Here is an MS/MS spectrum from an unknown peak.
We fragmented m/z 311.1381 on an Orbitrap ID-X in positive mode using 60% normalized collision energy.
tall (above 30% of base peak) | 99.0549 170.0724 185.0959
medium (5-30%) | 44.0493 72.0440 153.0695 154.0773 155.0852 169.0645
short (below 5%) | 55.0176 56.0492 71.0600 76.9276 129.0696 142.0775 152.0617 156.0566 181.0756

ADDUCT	[M+H]+
FORMULA	C18H18N2O3
SMILES	COc1ccc2cc(C(C)C(=O)Nc3cc(C)on3)ccc2c1
